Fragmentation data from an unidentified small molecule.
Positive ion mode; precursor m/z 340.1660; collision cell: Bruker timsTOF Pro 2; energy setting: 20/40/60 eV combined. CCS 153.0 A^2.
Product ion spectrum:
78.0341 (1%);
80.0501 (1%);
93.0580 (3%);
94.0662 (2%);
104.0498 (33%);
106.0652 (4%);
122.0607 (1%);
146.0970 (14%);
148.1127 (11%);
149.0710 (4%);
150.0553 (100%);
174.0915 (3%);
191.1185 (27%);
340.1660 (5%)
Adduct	[M+H]+
Formula	C19H21N3O3
Smiles	O=C(NC(Cc1ccncc1)C(=O)O)c1cccc(N2CCCC2)c1
